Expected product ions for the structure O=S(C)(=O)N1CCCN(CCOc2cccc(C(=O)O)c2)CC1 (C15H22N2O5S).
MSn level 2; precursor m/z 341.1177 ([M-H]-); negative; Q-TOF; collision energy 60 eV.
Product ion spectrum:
63.9618 10 O2S-
76.9685 5 CHO2S-
78.9852 29 CH3O2S-
93.0338 100 C6H5O-
Ion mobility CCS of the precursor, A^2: 185.4
